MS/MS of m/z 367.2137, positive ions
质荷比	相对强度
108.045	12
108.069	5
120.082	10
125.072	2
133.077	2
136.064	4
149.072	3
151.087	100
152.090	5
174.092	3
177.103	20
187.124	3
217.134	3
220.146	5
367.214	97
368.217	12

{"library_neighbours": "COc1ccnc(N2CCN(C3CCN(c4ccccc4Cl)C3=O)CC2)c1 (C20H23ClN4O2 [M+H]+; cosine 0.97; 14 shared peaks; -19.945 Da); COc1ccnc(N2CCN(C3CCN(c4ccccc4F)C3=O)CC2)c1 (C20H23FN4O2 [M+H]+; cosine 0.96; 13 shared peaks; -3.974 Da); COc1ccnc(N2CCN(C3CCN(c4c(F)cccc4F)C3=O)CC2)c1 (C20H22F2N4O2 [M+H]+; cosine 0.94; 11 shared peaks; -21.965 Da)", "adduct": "[M+H]+", "formula": "C21H26N4O2", "precursor_ion": "C21H27N4O2+", "fragments": "220.146 C12H18N3O+, 177.103 C10H13N2O+, 174.092 C11H12NO+, 151.087 C8H11N2O+, 136.064 C7H8N2O+, 120.082 C8H10N+, 108.069 C6H8N2+, 108.045 C6H6NO+", "smiles": "C1CN(c2cc(OC)ccn2)CCN1C1CCN(c2ccc(C)cc2)C1=O", "instrument": "Bruker timsTOF Pro 2", "collision_energy": "stepped 20/40/60 eV", "ccs": "191.0"}
